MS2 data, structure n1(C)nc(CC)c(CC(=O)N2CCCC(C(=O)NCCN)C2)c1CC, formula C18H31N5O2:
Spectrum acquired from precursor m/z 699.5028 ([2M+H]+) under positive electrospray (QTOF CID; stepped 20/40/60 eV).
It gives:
STRONG at m/z 350.256 [C18H32N5O2+].
MEDIUM at m/z 333.228 [C18H29N4O2+].
WEAK at m/z 151.123 [C9H15N2+]; 172.143 [C8H18N3O+]; 332.243 [C18H30N5O+].
